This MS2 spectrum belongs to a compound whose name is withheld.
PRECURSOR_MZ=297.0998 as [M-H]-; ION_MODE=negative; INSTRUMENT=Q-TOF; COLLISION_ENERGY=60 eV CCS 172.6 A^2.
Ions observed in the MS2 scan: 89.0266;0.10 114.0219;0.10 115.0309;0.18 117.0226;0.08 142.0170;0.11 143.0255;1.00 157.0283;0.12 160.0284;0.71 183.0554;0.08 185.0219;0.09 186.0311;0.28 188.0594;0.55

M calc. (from [M-H]-): 297.0998 + 1.0073 = 298.1071 Da
Note: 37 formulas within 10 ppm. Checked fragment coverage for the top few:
C15H14N4O3 +1.6 ppm, 100%
C13H19N2O4P -3.9 ppm, 97%
C10H15ClN8O +4.5 ppm, 95%
C9H15N8O2P +5.1 ppm, 97%
C15H14N4O3 accounts for the largest share of fragment intensity and is selected (+1.6 ppm, RDBE 11).
Explained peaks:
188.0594 C10H8N2O2-, loss of C5H5N2O
160.0284 C8H4N2O2-, loss of C7H9N2O
143.0255 C8H3N2O-, loss of C7H10N2O2
142.0170 C8H2N2O-, loss of C7H11N2O2
115.0309 C7H3N2-, loss of C8H10N2O3
Formula C15H14N4O3 - structure CCn1c(=O)[nH]c2cc(-c3nc(C4CC4)no3)ccc2c1=O.
